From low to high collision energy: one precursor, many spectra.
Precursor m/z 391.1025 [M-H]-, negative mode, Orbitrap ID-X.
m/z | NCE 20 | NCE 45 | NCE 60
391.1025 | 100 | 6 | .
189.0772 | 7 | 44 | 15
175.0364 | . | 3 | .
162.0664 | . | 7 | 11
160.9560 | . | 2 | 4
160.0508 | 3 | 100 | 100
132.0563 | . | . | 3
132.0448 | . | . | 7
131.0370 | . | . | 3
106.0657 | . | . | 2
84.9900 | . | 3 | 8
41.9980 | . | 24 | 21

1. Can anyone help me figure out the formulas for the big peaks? 41.9980 CNO-
2. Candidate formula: C18H15F3N4O3
3. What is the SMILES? O=C(Cc1ccc(OC(F)(F)F)cc1)N1CCc2nc3cc[nH]n3c(=O)c2C1
4. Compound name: 7-{2-[4-(trifluoromethoxy)phenyl]acetyl}-5,6,7,8-tetrahydropyrazolo[1,5-a]pyrido[4,3-d]pyrimidin-9(1H)-one
